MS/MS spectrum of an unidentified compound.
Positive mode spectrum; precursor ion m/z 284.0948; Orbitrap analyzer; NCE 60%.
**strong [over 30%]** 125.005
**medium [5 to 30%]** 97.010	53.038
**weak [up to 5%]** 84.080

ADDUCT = [M+H]+
FORMULA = C13H17NO4S
SMILES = COCc1ccsc1C(=O)N1CCCC(C(=O)O)C1
